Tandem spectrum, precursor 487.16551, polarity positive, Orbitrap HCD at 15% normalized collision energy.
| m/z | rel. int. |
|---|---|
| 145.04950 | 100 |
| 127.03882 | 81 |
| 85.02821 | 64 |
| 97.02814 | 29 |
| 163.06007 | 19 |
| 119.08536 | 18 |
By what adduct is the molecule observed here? [M+H-H2O]+
Formula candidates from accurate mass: C18H32O16 (-0.5 ppm), C19H33FO12S (+2.2 ppm), C19H28N4O12 (-3.1 ppm), C29H21FN6O2 (-4.4 ppm); 209 CHNOPSFCl formulas within 5 ppm
Molecular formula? C18H32O16
Loss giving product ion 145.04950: C12H22O11
Name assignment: Melezitose
Suggested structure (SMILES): C1(CO)(OC2OC(CO)C(O)C(O)C2O)OC(CO)C(O)C1OC1OC(CO)C(O)C(O)C1O
